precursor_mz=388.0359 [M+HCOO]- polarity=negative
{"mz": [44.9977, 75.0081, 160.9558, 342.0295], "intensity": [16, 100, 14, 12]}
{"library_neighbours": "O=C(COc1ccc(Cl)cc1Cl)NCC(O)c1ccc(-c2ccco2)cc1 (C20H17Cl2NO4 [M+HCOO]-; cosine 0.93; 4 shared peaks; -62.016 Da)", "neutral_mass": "343.0378", "formula": "C15H15Cl2NO4", "precursor_ion": "C16H16Cl2NO6-", "rdbe": "8", "smiles": "Cc1ccc(C(O)CNC(=O)COc2ccc(Cl)cc2Cl)o1", "instrument": "Orbitrap ID-X", "collision_energy": "NCE 15%"}
